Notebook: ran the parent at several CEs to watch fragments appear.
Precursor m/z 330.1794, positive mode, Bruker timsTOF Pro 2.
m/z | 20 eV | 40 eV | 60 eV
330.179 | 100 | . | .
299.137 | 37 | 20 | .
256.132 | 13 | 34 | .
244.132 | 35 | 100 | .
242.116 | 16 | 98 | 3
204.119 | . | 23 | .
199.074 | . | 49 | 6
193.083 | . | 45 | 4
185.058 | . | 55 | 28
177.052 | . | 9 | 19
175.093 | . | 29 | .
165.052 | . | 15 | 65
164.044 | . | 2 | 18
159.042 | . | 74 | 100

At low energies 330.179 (C16H23F3N3O+) dominates the spectrum; 159.042 (C8H6F3+) does so at high energies.
adduct: [M+H]+
fragments: 299.137 C15H18F3N2O+, 256.132 C14H17F3N+, 244.132 C13H17F3N+, 242.116 C13H15F3N+, 199.074 C11H10F3+, 185.058 C10H8F3+, 159.042 C8H6F3+
formula: C16H22F3N3O
name: 3-methyl-1-({1-methyl-2-[4-(trifluoromethyl)phenyl]piperidin-3-yl}methyl)urea
smiles: CNC(=O)NCC1CCCN(C)C1c1ccc(C(F)(F)F)cc1
